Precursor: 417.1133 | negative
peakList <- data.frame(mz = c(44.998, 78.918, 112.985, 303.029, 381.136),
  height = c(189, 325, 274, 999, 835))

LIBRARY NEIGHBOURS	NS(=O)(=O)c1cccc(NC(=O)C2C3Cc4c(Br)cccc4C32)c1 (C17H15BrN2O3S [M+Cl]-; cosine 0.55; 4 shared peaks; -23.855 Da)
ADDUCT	[M+Cl]-
FORMULA	C20H19FN4O3
PRECURSOR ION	C20H19ClFN4O3-
FRAGMENTS	381.136 C20H18FN4O3-
SMILES	C1(c2noc3cc(F)ccc23)CCN(C(=O)CNC(=O)c2cccnc2)CC1
INSTRUMENT	Orbitrap ID-X
COLLISION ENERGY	NCE 20%
